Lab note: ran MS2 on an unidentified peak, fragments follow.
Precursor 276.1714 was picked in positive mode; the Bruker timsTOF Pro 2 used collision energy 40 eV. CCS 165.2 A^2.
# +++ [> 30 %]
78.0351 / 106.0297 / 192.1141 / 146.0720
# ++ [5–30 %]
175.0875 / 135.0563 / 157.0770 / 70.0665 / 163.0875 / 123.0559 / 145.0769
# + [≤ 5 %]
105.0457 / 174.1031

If [M+H]+ is correct, the neutral compound is 276.1714 - 1.0073 = 275.1641 Da.
9 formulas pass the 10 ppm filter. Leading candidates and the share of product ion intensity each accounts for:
C12H22FN3O3 -1.4 ppm, 31%
C15H21N3O2 +2.7 ppm, 67%
C10H22ClN7 +5.8 ppm, 49%
C10H21F4N3O +7.4 ppm, 31%
C8H18FN9O +8.3 ppm, 59%
With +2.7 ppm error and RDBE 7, C15H21N3O2 fits the fragments better than the alternatives.
Interpretation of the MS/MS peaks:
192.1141 C10H14N3O+, loss of C5H8O
175.0875 C10H11N2O+, loss of C5H11NO
146.0720 C8H8N3+, loss of C7H14O2
106.0297 C6H4NO+, loss of C9H18N2O
78.0351 C5H4N+, loss of C10H18N2O2
The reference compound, CCCCC(=O)NC1CCN(C(=O)c2ccccn2)C1, has the formula C15H21N3O2.
Mirror-image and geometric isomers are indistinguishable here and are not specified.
